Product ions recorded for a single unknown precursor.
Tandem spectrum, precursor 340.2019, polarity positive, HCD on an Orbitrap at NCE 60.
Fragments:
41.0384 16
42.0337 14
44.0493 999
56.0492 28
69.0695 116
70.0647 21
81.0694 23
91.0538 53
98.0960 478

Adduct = [M+H]+
Formula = C20H25N3O2
Smiles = Cc1cccc(OCC2CCCN(C(=O)NCc3ccccc3)C2)n1
